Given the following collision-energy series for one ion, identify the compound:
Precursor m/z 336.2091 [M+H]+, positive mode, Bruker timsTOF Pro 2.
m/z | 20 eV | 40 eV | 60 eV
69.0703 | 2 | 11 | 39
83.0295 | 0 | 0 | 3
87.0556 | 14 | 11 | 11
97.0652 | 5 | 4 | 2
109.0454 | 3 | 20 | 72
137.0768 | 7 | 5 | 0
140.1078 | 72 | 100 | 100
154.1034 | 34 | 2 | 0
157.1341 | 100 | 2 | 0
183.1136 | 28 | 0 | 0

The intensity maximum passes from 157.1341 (C8H17N2O+) at low energy to 140.1078 (C8H14NO+) at high energy.
{"fragments": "183.1136 C9H15N2O2+, 157.1341 C8H17N2O+, 154.1034 C9H13FN+, 140.1078 C8H14NO+, 109.0454 C7H6F+, 87.0556 C3H7N2O+, 69.0703 C5H9+", "formula": "C18H26FN3O2", "smiles": "CC(Cc1ccccc1F)NC(=O)NCCNC(=O)C1CCCC1"}
